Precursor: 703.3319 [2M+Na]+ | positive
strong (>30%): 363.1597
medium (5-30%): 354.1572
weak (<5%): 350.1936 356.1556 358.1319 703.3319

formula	C19H21FN4O
fragments	363.1597 C19H21FN4NaO+
instrument	Bruker timsTOF Pro 2
collision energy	20 eV
ccs	252.3
